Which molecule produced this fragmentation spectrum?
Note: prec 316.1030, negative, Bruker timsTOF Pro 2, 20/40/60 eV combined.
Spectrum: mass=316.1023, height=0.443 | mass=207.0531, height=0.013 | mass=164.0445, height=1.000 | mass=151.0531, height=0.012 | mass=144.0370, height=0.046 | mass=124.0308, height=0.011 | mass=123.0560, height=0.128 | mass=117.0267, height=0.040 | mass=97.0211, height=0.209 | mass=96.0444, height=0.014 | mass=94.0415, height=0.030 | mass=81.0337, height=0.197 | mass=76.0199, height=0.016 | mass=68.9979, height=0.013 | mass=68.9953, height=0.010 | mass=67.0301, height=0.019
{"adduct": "[M-H]-", "formula": "C12H14F3N5O2", "smiles": "c1nn(CC(F)(F)F)cc1NC(=O)NCc1c(C)noc1C", "name": "3-[(3,5-dimethyl-1,2-oxazol-4-yl)methyl]-1-[1-(2,2,2-trifluoroethyl)-1H-pyrazol-4-yl]urea"}
